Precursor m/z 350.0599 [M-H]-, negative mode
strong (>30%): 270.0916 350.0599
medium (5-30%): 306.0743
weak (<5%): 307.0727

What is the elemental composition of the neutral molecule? C20H14ClNO3. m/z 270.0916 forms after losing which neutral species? CHClO2. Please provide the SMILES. O=C(O)c1cc(NC(=O)c2ccccc2-c2ccccc2)ccc1Cl. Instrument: Bruker timsTOF Pro 2. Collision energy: 20 eV. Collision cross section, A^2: 180.8.
